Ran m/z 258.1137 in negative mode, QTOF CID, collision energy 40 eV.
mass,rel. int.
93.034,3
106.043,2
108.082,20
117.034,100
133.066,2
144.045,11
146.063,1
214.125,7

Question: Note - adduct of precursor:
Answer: [M-H]-
Question: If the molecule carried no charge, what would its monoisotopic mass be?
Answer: 259.1208
Question: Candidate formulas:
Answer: C15H17NO3 (+0.5 ppm), C9H18N5O2P (+4.5 ppm), C10H17F4NO2 (+5.5 ppm), C13H16F3NO (+9.9 ppm); 14 CHNOPSFCl formulas within 10 ppm
Question: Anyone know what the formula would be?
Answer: C15H17NO3
Question: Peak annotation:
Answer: 214.125 C14H16NO-, 144.045 C9H6NO-, 117.034 C8H5O-, 108.082 C7H10N-
Question: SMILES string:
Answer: O=C(O)C1CCCN(Cc2cc3ccccc3o2)C1
